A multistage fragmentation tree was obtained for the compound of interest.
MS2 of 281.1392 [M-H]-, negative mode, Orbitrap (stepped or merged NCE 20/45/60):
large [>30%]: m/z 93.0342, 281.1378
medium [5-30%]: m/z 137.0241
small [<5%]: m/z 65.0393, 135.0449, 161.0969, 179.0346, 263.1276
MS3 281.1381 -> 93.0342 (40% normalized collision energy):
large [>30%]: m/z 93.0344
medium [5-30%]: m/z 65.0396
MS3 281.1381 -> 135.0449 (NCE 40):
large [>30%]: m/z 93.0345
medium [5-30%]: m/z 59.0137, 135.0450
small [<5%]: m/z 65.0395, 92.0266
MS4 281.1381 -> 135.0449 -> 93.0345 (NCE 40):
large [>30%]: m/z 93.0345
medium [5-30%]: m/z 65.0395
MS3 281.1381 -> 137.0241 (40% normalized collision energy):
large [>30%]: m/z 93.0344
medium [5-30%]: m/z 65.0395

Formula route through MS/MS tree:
C15H21O5- -(C9H16O4)-> C6H5O-
C15H21O5- -(C7H14O3)-> C8H7O2- -(C2H2O)-> C6H5O-
C15H21O5- -(C8H16O2)-> C7H5O3-
What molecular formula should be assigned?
C15H22O5
Putative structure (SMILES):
CC(C)(O)CCCC(C)(O)c1ccc(C(=O)O)cc1O
Record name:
Hydroxysydonic acid
